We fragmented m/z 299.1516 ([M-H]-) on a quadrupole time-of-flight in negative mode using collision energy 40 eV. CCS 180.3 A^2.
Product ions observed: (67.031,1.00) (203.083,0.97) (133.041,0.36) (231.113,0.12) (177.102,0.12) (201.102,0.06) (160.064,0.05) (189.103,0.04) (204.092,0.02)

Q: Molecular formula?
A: C16H20N4O2
Q: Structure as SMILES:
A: CC(C)C(=O)Nc1ccc(NC(=O)CCn2cccn2)cc1
